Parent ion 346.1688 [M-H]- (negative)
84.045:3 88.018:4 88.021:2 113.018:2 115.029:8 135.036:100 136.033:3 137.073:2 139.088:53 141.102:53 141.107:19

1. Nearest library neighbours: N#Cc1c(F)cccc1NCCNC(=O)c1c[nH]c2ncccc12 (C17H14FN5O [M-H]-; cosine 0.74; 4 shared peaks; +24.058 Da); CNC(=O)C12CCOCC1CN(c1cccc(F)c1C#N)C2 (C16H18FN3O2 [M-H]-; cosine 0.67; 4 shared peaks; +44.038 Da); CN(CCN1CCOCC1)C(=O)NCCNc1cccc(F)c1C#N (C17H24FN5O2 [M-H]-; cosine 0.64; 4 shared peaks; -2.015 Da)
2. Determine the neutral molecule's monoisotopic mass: 347.1758
3. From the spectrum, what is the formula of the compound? C17H22FN5O2
4. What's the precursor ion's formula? C17H21FN5O2-
5. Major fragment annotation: 141.102 C7H13N2O-; 139.088 C7H11N2O-; 135.036 C7H4FN2-
6. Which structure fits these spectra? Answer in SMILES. CC(=O)NC1CCCN(C(=O)NCCNc2cccc(F)c2C#N)C1
7. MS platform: Bruker timsTOF Pro 2
8. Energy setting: 60 eV
9. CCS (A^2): 179.6
